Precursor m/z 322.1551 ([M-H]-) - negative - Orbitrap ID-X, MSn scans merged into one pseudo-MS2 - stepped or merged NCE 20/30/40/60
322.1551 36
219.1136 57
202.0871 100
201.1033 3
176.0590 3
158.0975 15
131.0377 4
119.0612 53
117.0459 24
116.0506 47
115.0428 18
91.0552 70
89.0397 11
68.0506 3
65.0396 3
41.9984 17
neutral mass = 323.1634
candidate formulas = C12H18FN9O (+1.7 ppm), C19H21N3O2 (-3.1 ppm), C17H20F3N3 (+4.5 ppm); 14 CHNOPSFCl formulas within 5 ppm
formula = C19H21N3O2
rdbe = 11
groups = amide, benzene ring
smiles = C(=O)(NN=Cc1ccccc1)C(NC(=O)c1ccccc1)C(C)C
